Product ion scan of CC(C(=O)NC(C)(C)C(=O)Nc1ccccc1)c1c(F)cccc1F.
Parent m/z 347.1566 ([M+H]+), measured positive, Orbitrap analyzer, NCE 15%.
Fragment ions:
strong (>30%): 58.0649 [C3H8N+] 226.1039 [C12H14F2NO+] 254.0988 [C13H14F2NO2+]
weak (<5%): 141.0520
